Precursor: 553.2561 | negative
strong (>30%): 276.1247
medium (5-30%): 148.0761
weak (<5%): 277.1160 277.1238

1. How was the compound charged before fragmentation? [2M-H]-
2. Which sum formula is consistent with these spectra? C15H19NO4
3. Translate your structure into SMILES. Cc1ccc(C(=O)N2CCC(O)(C(=O)O)CC2)c(C)c1
4. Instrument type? Bruker timsTOF Pro 2
5. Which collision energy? 20/40/60 eV combined
6. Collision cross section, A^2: 242.5
